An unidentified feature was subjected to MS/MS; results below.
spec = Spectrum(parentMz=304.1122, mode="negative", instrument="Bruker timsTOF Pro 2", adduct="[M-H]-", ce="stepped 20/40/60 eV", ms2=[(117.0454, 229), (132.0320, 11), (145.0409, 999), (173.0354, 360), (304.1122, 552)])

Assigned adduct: [M-H]-. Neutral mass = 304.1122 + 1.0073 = 305.1195 Da.
Accurate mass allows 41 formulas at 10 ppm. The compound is C15H19N3O2S (-1.1 ppm, 8 rings plus double bonds).
Peak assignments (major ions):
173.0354 C9H5N2O2-, loss of C6H13NS
145.0409 C8H5N2O-, loss of C7H13NOS
117.0454 C7H5N2-, loss of C8H13NO2S
Formula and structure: C15H19N3O2S; CSC1CCN(C(=O)Cn2c(=O)[nH]c3ccccc32)CC1
